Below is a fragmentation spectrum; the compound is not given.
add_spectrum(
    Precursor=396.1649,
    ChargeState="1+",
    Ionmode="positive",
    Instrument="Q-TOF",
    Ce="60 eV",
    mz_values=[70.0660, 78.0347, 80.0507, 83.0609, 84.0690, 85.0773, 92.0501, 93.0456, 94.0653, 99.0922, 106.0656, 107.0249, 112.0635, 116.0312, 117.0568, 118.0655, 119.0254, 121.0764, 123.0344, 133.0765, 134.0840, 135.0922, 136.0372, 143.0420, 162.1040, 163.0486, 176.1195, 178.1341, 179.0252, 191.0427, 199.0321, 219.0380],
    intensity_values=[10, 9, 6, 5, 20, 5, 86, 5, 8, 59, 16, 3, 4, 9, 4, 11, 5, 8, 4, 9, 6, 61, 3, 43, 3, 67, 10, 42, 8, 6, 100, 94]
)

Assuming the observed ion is [M+H]+, M is 396.1649 - 1.0073 = 395.1576 Da.
Of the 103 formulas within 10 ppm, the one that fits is C18H20F3N5O2 (+1.8 ppm, RDBE 10).
Product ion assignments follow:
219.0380 C8H6F3N2O2+, loss of C10H15N3
199.0321 C8H5F2N2O2+, loss of C10H16FN3
178.1341 C10H16N3+, loss of C8H5F3N2O2
163.0486 C6H6F3N2+, loss of C12H15N3O2
143.0420 C6H5F2N2+, loss of C12H16FN3O2
135.0922 C8H11N2+, loss of C10H10F3N3O2
99.0922 C5H11N2+, loss of C13H10F3N3O2
Structural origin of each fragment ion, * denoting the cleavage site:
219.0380 *C(=O)Nc1cccn(CC(F)(F)F)c1=O
178.1341 *N1CCN(Cc2ccccn2)CC1
99.0922 *CN1CCN(*)CC1
All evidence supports C18H20F3N5O2 with the connectivity O=C(Nc1cccn(CC(F)(F)F)c1=O)N1CCN(Cc2ccccn2)CC1.
